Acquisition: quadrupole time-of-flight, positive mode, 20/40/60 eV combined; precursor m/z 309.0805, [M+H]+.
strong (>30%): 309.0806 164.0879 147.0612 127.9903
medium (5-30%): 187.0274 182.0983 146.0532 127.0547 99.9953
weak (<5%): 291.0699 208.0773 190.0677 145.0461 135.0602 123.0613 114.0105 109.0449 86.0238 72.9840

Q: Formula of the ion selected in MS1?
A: C15H15ClFN2O2+
Q: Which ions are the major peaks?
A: 164.0879 C10H11FN+, 147.0612 C10H8F+, 127.9903 C5H3ClNO+
Q: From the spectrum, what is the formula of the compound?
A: C15H14ClFN2O2
Q: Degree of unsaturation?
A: 9
Q: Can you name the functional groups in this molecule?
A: amide; alcohol; benzene ring; pyrrolidine; aryl fluoride; aryl chloride
Q: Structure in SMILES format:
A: c1(C(=O)N2CC(O)CC2c2cccc(F)c2)cc(Cl)c[nH]1
Q: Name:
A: 1-(4-chloro-1H-pyrrole-2-carbonyl)-5-(3-fluorophenyl)pyrrolidin-3-ol
